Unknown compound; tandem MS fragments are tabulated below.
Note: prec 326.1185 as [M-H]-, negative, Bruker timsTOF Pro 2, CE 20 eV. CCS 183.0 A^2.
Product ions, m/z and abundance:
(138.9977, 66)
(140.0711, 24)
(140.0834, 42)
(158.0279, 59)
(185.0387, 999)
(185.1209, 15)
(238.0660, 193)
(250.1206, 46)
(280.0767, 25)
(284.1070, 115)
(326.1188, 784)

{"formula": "C14H21N3O4S", "smiles": "CCOC(=O)Cc1csc(NC(=O)C(NC(C)=O)C(C)C)n1", "name": "ethyl 2-[2-(2-acetamido-3-methylbutanamido)-1,3-thiazol-4-yl]acetate"}
